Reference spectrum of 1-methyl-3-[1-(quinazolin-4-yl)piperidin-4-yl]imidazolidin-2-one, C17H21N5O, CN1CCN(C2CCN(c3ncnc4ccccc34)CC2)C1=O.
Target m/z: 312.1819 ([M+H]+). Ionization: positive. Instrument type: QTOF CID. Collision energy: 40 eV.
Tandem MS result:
>30%: 139.0876 [C7H11N2O+], 158.0719 [C9H8N3+]
5-30%: 129.0458 [C8H5N2+], 167.1190 [C9H15N2O+], 184.0882 [C11H10N3+], 212.1193 [C13H14N3+], 312.1833 [C17H22N5O+]
<5%: 131.0614 [C8H7N2+]
CCS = 171.4
